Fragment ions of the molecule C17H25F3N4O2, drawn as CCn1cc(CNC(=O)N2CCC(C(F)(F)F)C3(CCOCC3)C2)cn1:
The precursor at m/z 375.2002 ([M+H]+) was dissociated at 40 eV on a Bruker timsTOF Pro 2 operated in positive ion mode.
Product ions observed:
69.045 ; intensité 3 | 81.045 ; intensité 24 | 97.076 ; intensité 44 | 109.077 ; intensité 100 | 124.051 ; intensité 2 | 152.082 ; intensité 61 | 164.068 ; intensité 3 | 164.107 ; intensité 3 | 178.084 ; intensité 13 | 204.100 ; intensité 2 | 206.080 ; intensité 3 | 220.095 ; intensité 3 | 222.110 ; intensité 3 | 232.094 ; intensité 3 | 250.106 ; intensité 14
